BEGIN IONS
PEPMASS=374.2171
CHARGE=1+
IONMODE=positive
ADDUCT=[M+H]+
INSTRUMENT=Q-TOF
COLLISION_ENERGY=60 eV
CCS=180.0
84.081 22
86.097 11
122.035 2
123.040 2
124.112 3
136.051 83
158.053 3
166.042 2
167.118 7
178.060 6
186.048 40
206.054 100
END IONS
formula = C17H26F3N5O
smiles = Cc1cc(NC(=O)N2CCC(N3CCCCC3)CC2)nn1CC(F)(F)F
